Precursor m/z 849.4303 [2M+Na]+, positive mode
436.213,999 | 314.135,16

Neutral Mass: 413.2227
Formula: C22H28FN5O2
Rdbe: 11
Instrument: Bruker timsTOF Pro 2
Collision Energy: 60 eV
Ccs: 289.8
